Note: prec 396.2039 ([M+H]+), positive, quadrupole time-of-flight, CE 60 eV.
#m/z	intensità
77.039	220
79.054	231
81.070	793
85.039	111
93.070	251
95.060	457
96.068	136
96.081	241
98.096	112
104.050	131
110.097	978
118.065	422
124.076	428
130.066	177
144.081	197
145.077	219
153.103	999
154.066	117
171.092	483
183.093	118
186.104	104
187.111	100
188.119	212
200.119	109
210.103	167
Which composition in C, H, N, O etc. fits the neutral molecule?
C21H25N5O3
Best-matching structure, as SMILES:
Cc1nn(-c2ccccc2)c(C)c1NC(=O)CN1C(=O)NC2(CCCCC2)C1=O
